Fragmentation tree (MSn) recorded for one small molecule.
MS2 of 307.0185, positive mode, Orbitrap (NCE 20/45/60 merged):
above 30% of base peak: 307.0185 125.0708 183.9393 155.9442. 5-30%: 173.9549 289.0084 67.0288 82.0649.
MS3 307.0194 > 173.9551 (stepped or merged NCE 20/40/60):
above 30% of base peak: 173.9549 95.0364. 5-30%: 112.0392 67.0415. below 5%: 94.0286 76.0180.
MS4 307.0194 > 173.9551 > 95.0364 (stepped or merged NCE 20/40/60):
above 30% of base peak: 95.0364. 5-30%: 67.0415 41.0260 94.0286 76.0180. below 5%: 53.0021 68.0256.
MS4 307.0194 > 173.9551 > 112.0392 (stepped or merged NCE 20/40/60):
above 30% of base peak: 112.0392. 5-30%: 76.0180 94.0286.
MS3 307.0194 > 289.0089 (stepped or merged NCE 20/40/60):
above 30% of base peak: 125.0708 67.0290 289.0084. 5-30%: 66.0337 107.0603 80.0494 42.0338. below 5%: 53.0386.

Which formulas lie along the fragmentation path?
C12H12BrN4O+ -(H2O)-> C12H10BrN4+
- Adduct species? [M+H]+
- Molecular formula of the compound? C12H11BrN4O
- Structure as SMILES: Cc1cc(C)nc(NC(=O)c2cncc(Br)c2)n1
